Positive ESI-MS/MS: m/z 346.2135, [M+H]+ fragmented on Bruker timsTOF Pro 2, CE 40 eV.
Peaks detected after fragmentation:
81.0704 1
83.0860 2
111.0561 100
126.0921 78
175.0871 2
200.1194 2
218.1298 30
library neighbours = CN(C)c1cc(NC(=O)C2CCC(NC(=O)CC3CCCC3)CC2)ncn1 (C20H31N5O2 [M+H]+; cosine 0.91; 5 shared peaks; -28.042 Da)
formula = C19H27N3O3
fragments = 218.1298 C12H16N3O+; 126.0921 C7H12NO+; 111.0561 C5H7N2O+
groups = amide, pyridine
name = 4-(2-cyclopentylacetamido)-N-(4-hydroxypyridin-3-yl)cyclohexane-1-carboxamide
smiles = O=C(CC1CCCC1)NC1CCC(C(=O)Nc2cnccc2O)CC1
